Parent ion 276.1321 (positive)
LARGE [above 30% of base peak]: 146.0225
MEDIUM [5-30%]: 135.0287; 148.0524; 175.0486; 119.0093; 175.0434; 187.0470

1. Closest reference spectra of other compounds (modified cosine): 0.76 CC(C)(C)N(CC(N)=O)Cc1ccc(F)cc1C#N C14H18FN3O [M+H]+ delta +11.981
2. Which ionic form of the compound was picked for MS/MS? [M+H]+
3. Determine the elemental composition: C12H16F3N3O
4. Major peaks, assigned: 187.0470 C8H6F3N2+; 175.0486 C7H6F3N2+; 146.0225 C6H3F3N+
5. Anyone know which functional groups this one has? amide; pyridine; trifluoromethyl
6. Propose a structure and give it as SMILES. O=C(CN(CC)c1cc(C(F)(F)F)ccn1)NCC
7. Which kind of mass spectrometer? Bruker timsTOF Pro 2
8. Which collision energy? 60 eV
9. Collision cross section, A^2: 157.0
